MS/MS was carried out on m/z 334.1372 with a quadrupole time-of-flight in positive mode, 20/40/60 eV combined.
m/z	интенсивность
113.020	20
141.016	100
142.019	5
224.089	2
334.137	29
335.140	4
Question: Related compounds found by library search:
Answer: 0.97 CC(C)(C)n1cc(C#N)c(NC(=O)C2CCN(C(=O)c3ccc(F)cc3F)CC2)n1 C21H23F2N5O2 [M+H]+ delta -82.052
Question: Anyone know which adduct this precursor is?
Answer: [M+H]+
Question: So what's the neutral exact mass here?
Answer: 333.1289
Question: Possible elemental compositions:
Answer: C18H21FNO2P (+1.6 ppm), C17H17F2N3O2 (+3.1 ppm), C14H21ClF5N (+5.0 ppm), C12H15F4N7 (-7.8 ppm); 52 CHNOPSFCl formulas within 10 ppm
Question: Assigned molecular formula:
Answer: C17H17F2N3O2
Question: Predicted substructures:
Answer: amide; benzene ring; piperidine; aryl fluoride
Question: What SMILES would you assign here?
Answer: O=C(c1ccc(F)cc1F)N1CCC(c2nc(C3CC3)no2)CC1
